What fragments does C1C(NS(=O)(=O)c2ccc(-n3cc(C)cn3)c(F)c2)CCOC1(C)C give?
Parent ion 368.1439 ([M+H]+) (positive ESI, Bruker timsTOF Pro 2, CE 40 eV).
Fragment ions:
mass	rel. int.	ion
95.087	6	C7H11+
135.036	2
148.056	5
175.068	100	C10H8FN2+
191.063	52
239.030	29	C10H8FN2O2S+
256.056	58	C10H11FN3O2S+
257.054	7
282.072	8	C12H13FN3O2S+
312.082	5	C13H15FN3O3S+
Collision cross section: 196.5
